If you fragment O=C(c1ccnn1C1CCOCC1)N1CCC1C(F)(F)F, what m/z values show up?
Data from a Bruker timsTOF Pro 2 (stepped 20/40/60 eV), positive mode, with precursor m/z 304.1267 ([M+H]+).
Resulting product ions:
220.0696|1000 95.0242|810 304.1279|179 138.0535|43 85.0641|32 67.0538|20
